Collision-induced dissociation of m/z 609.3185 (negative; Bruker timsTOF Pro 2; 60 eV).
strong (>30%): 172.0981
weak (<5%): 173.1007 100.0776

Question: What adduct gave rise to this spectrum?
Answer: [2M-H]-
Question: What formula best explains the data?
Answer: C17H23NO4
Question: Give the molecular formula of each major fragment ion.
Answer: 172.0981 C8H14NO3-
Question: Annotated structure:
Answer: Cc1ccccc1CC(=O)N(CCC(=O)O)C1CCOCC1
